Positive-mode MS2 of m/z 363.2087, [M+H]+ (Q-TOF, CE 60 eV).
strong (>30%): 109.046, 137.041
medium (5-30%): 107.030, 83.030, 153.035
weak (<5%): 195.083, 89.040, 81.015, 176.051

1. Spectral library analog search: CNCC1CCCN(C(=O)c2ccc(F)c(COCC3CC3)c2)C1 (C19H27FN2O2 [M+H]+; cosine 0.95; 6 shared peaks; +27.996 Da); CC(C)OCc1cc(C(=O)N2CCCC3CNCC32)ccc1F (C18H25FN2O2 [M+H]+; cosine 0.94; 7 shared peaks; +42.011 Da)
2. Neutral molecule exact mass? 362.2006
3. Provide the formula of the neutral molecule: C20H27FN2O3
4. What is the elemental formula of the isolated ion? C20H28FN2O3+
5. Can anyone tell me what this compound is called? 1-{4-fluoro-3-[(propan-2-yloxy)methyl]benzoyl}-3-(pyrrolidine-1-carbonyl)pyrrolidine
6. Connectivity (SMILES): CC(C)OCc1cc(C(=O)N2CCC(C(=O)N3CCCC3)C2)ccc1F
